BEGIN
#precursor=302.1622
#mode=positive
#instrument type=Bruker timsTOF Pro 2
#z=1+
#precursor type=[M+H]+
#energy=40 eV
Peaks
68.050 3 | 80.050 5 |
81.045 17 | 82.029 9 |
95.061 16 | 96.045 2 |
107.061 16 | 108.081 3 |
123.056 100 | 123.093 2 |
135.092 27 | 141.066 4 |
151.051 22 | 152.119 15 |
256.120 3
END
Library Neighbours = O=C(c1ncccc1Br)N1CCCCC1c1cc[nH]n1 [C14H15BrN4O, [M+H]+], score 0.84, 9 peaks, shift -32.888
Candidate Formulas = C13H24N3O3P (-2.0 ppm), C15H19N5O2 (+3.5 ppm), C12H23ClF3N3 (+5.5 ppm); 22 CHNOPSFCl formulas within 10 ppm
Formula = C15H19N5O2
Fragments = 152.119 C8H14N3+, 151.051 C7H7N2O2+, 135.092 C8H11N2+, 123.056 C6H7N2O+, 107.061 C6H7N2+, 95.061 C5H7N2+, 82.029 C4H4NO+, 81.045 C4H5N2+
Smiles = Cc1nc(C(=O)N2CCCCC2c2cn[nH]c2)c(=O)[nH]c1C
